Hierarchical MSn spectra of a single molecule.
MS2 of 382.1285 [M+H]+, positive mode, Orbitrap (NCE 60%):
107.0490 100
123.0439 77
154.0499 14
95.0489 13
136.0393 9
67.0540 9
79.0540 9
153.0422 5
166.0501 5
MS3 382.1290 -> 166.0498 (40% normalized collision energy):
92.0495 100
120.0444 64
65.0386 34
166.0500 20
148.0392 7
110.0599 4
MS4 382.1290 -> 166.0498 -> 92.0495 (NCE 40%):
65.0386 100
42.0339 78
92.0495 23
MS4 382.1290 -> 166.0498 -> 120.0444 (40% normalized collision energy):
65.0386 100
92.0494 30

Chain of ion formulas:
C21H20NO6+ -(C13H12O3)-> C8H8NO3+ -(C2H2O3)-> C6H6N+
C21H20NO6+ -(C13H12O3)-> C8H8NO3+ -(CH2O2)-> C7H6NO+
1. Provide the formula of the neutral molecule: C21H19NO6
2. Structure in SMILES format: O=C(O)c1cc(N(Cc2ccccc2O)Cc2cc(O)ccc2O)ccc1O
3. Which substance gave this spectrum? Lavendustin A
